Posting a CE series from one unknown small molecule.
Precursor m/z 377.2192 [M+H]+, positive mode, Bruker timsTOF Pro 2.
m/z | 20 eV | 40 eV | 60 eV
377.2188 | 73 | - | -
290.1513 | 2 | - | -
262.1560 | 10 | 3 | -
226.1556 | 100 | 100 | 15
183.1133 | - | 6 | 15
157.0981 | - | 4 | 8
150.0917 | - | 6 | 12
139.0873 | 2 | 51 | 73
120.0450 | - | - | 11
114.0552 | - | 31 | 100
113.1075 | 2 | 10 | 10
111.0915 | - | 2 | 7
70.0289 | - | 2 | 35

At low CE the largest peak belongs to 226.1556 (C11H20N3O2+); by high CE, 114.0552 (C5H8NO2+) is largest.
{"formula": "C19H28N4O4", "smiles": "c1(OC)ccccc1NC(=O)C(C)N1CCN(C(=O)N2CCOCC2)CC1"}
